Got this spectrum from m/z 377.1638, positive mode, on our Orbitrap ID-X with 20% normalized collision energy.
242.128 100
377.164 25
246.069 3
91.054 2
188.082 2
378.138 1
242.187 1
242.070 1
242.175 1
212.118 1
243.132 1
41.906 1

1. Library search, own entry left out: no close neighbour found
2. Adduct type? [M+H]+
3. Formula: C18H24N4O3S
4. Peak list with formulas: 242.128 C14H16N3O+
5. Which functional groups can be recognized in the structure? nitrile, sulfonamide, pyridine, piperidine
6. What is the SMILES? CN(C1CCCN(c2nc3c(cc2C#N)COCC3)C1)S(=O)(=O)C1CC1
